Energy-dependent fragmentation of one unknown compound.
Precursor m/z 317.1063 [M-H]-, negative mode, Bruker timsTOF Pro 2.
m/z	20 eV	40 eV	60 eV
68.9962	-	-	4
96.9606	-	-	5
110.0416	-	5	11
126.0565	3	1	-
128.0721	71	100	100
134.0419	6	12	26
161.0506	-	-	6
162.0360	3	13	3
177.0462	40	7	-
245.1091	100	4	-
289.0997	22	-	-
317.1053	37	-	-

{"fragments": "128.0721 C6H10NO2-", "formula": "C15H15FN4O3", "smiles": "CC1(C(=O)O)CCN(C(=O)c2cn(-c3ccc(F)cc3)nn2)C1"}
